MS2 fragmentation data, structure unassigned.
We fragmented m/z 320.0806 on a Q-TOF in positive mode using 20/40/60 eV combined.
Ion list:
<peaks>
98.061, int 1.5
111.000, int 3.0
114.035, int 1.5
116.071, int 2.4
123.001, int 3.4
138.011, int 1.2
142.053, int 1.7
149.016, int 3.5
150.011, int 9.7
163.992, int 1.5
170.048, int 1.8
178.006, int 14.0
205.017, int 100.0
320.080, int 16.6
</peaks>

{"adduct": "[M+H]+", "precursor_ion": "C15H15ClN3O3+", "formula": "C15H14ClN3O3", "rdbe": "10", "smiles": "O=C(O)C1CCN(C(=O)c2c[nH]nc2-c2ccccc2Cl)C1"}
